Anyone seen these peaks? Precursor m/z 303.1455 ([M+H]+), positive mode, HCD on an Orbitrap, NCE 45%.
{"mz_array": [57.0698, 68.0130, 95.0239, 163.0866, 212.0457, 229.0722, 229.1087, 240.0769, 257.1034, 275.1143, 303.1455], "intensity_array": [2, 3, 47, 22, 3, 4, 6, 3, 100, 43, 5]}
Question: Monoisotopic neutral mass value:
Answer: 302.1379
Question: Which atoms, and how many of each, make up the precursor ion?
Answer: C15H19N4O3+
Question: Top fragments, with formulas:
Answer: 275.1143 C13H15N4O3+, 257.1034 C13H13N4O2+, 240.0769 C13H10N3O2+, 229.1087 C12H13N4O+, 229.0722 C11H9N4O2+
Question: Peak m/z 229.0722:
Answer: C11H9N4O2+
Question: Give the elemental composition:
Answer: C15H18N4O3
Question: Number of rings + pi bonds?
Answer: 9
Question: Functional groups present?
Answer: ester; aniline nitrogen; benzene ring; pyrimidine
Question: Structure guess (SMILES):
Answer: CCOC(=O)c1cnc(Nc2ccc(OCC)cc2)nc1N
Question: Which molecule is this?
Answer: ethyl 4-amino-2-(4-ethoxyanilino)-5-pyrimidinecarboxylate
